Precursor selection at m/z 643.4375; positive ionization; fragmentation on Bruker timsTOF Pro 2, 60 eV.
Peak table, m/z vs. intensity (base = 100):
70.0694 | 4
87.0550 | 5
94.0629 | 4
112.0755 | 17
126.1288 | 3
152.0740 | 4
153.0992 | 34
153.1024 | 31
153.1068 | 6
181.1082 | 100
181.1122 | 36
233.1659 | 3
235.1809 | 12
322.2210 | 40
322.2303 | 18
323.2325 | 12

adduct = [2M+H]+
formula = C16H27N5O2
groups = amide; alcohol; tertiary amine; pyrrolidine
smiles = CC1CCC(NC(=O)CN2CCC(O)(Cn3ccnn3)C2)CC1
